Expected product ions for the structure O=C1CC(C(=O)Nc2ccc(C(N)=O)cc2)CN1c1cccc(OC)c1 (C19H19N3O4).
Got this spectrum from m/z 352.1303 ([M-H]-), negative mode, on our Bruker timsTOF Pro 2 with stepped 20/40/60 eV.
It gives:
352.127=22; 229.064=3; 218.059=4; 217.061=100
189.064=26; 189.044=5; 183.011=4; 174.056=19
146.062=4; 145.052=10; 135.056=12; 107.036=4
92.050=8
